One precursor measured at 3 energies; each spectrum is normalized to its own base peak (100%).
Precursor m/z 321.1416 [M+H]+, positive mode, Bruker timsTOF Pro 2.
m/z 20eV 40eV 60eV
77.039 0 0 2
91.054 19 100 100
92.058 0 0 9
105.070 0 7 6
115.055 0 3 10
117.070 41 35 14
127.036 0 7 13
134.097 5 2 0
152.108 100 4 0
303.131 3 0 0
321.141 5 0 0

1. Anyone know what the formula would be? C17H18F2N2O2
2. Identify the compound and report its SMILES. O=C(NCc1cc(F)ccc1F)NC(CO)Cc1ccccc1
